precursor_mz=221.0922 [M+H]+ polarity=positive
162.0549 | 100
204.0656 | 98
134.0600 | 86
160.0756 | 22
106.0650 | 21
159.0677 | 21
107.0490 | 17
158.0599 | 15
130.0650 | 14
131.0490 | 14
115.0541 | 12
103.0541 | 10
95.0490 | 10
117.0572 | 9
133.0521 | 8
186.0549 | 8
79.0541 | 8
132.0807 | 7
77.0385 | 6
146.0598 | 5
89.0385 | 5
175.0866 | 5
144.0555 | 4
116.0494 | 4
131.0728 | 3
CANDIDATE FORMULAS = C11H12N2O3 (+0.6 ppm), C9H14F2N2S (+1.6 ppm), C6H13ClN6O (+4.5 ppm); 4 CHNOPSFCl formulas within 5 ppm
FORMULA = C11H12N2O3
SMILES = NC(Cc1c[nH]c2ccc(O)cc12)C(=O)O
NAME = 5-hydroxy-L-tryptophan
REPORTED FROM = Homo sapiens
INSTRUMENT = Orbitrap ID-X, MSn scans merged into one pseudo-MS2
COLLISION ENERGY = merged NCE 15/20/40/60
